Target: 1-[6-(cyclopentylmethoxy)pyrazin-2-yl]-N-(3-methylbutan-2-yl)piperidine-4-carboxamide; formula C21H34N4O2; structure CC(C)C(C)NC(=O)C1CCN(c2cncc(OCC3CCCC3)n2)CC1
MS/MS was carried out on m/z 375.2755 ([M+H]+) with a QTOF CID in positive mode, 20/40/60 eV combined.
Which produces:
82.065:52[C5H8N+] 96.056:41[C4H6N3+] 124.051:361[C5H6N3O+] 133.076:21[C8H9N2+] 150.067:76[C7H8N3O+] 150.103:25[C8H12N3+] 178.098:400[C9H12N3O+] 188.082:22[C10H10N3O+] 205.108:28[C10H13N4O+] 206.093:540[C10H12N3O2+] 293.198:282[C15H25N4O2+] 375.276:999[C21H35N4O2+]
